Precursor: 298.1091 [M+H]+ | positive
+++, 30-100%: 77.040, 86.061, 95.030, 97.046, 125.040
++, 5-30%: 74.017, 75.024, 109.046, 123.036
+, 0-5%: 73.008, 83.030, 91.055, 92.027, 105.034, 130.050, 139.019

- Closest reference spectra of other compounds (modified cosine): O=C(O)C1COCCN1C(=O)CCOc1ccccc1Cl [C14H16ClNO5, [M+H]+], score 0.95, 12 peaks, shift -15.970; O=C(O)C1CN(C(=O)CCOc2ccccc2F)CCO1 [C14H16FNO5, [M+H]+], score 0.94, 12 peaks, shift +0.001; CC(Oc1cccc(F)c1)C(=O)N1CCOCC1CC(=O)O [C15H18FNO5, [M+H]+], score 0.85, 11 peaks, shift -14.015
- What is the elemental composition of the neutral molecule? C14H16FNO5
- What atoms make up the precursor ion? C14H17FNO5+
- Structure, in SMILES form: O=C(O)C1COCCN1C(=O)CCOc1ccccc1F
- Name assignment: 4-[3-(2-fluorophenoxy)propanoyl]morpholine-3-carboxylic acid
- Which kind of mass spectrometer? Bruker timsTOF Pro 2
- Collision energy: 60 eV
- CCS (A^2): 165.1
